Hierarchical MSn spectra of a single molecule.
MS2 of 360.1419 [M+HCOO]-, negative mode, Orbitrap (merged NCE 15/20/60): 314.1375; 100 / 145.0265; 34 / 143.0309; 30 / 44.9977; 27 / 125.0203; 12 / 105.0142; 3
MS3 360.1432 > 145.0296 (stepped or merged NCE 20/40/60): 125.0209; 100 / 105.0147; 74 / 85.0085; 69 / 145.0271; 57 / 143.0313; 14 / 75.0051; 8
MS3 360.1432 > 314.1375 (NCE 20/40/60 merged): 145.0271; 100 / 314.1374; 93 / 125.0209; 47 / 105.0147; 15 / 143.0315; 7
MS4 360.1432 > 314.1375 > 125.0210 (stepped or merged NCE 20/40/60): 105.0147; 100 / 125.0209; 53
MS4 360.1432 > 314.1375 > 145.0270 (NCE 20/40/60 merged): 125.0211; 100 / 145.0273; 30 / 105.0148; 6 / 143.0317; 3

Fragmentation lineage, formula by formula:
C17H21F3NO4- -(CH2O2)-> C16H19F3NO2- -(C9H16FNO2)-> C7H3F2-
C17H21F3NO4- -(CH2O2)-> C16H19F3NO2- -(C9H15NO2)-> C7H4F3-
Q: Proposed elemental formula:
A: C16H20F3NO2
Q: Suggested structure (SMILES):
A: CC(C)(NC(=O)c1ccc(C(F)F)c(F)c1)C1CCOCC1
